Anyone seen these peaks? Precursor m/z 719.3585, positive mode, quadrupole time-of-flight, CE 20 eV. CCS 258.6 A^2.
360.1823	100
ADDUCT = [2M+H]+
FORMULA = C21H21N5O
